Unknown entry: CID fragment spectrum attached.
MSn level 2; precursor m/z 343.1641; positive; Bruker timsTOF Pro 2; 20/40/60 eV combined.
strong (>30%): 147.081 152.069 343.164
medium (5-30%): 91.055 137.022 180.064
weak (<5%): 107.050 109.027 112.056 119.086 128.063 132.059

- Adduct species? [M+H]+
- Formula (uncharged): C17H21F3N2O2
- What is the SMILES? CN1CC(C(=O)NCCc2ccc3c(c2)CCO3)C(C(F)(F)F)C1
- Assigned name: (3S,4S)-N-[2-(2,3-dihydro-1-benzofuran-5-yl)ethyl]-1-methyl-4-(trifluoromethyl)pyrrolidine-3-carboxamide
